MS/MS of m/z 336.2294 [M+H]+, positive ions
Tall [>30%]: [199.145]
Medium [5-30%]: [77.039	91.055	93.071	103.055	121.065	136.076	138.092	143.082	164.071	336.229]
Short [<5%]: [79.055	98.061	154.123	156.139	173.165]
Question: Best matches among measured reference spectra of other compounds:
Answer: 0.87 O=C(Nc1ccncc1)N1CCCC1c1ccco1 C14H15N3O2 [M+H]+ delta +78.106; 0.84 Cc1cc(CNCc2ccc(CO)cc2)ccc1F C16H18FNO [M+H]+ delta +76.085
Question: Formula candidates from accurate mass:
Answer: C18H29N3O3 (+3.7 ppm), C16H26FN7 (-3.7 ppm), C13H30ClN7O (+6.2 ppm), C15H33N3O3S (-6.4 ppm), C11H26FN9O2 (+8.3 ppm); 16 CHNOPSFCl formulas within 10 ppm
Question: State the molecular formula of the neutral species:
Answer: C18H29N3O3
Question: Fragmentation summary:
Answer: 199.145 C10H19N2O2+; 138.092 C8H12NO+; 121.065 C8H9O+; 103.055 C8H7+; 77.039 C6H5+
Question: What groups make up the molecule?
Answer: tertiary amine, urea, morpholine, pyrrolidine, furan
Question: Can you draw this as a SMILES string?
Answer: CC(C)CN1CCOC(CNC(=O)N2CCCC2c2ccco2)C1
Question: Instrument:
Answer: Bruker timsTOF Pro 2
Question: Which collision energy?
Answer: 20/40/60 eV combined
